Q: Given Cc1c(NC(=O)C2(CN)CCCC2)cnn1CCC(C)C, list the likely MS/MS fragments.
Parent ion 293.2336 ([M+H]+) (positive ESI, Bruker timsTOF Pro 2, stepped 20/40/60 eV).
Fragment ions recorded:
mz_array: [81.0458,81.0708,95.0610,97.0655,98.0721,98.0973,168.1506,246.1972,275.2238,293.2343]
intensity_array: [5,3,3,3,6,6,100,11,7,12]
Ion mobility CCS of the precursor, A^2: 184.5
